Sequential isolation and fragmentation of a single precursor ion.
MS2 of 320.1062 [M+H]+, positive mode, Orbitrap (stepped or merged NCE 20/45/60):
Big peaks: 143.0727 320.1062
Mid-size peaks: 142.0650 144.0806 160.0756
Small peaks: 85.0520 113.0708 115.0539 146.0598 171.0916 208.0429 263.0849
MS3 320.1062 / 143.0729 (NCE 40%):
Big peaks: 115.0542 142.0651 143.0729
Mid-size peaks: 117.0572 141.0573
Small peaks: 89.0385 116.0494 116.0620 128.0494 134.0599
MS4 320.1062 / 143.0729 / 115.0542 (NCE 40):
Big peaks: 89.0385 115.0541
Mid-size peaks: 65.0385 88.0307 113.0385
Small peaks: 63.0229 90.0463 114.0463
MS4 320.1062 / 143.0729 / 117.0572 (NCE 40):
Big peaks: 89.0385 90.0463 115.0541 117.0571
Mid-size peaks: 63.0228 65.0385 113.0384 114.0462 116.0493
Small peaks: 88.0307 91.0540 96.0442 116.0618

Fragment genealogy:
C15H18N3O3S+, minus C5H9N2O3S gives C10H9N+, minus CH2N gives C9H7+
C15H18N3O3S+, minus C5H9N2O3S gives C10H9N+, minus C2H2 gives C8H7N+
FORMULA: C15H17N3O3S
SMILES: Cc1ccc(S(=O)(=O)N(C)C2CCNC2=O)c2cccnc12
